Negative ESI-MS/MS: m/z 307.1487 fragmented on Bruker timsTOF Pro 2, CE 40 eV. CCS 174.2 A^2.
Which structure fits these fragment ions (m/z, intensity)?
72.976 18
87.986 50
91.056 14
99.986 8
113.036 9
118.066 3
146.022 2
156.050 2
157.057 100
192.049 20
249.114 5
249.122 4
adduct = [M-H]-
candidate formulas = C16H24N2O2S (+0.4 ppm), C14H29O3PS (-5.0 ppm), C21H21FO (-5.4 ppm); 27 CHNOPSFCl formulas within 10 ppm
formula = C16H24N2O2S
fragments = 192.049 C10H10NOS-, 157.057 C7H11NOS-, 87.986 C2H2NOS-
smiles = CC(C)(C)C(Cc1ccccc1)NC(=O)CSCC(N)=O
name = 2-[(carbamoylmethyl)sulfanyl]-N-(3,3-dimethyl-1-phenylbutan-2-yl)acetamide
